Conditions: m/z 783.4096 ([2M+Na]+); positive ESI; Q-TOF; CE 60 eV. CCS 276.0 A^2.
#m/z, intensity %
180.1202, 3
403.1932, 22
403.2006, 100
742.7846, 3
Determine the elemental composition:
C23H28N2O3
